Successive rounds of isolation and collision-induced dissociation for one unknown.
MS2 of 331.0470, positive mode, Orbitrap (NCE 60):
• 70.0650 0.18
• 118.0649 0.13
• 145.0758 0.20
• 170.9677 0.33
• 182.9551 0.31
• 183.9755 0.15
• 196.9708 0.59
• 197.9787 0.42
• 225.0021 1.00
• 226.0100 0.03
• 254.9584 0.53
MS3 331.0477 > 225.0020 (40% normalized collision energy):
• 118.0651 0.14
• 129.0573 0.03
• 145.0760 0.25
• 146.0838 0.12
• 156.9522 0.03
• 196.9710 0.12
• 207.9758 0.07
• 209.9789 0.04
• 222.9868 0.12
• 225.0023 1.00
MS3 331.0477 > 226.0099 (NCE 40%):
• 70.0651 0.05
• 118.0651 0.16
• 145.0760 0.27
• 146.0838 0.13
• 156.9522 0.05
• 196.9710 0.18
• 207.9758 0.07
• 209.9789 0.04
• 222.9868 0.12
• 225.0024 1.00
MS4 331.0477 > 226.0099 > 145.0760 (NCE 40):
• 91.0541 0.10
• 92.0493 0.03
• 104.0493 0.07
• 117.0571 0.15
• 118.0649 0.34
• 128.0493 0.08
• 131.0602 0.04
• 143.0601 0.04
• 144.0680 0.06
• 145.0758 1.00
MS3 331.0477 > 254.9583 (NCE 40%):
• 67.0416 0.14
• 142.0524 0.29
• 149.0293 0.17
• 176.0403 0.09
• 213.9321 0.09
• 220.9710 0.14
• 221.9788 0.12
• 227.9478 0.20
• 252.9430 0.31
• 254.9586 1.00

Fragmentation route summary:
C13H20BrN2OS+ -(C4H10OS)-> C9H10BrN2+
C13H20BrN2OS+ -(C4H9OS)-> C9H11BrN2+ -(BrH2)-> C9H9N2+
C13H20BrN2OS+ -(C4H12O)-> C9H8BrN2S+
- Ion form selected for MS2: [M+H]+
- Neutral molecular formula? C13H19BrN2OS
- SMILES: CC(C)(C)[S+]([O-])N1CCCC1c1cncc(Br)c1
